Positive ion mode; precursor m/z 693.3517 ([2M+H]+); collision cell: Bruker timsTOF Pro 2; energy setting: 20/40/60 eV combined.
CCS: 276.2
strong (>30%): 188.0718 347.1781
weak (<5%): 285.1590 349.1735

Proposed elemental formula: C19H26N2O2S
Which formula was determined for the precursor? C38H53N4O4S2+
Fragment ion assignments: 188.0718 C11H10NO2+
SMILES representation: CCSC1CCC(N(C)C(=O)c2ccc(N3CCCC3=O)cc2)C1
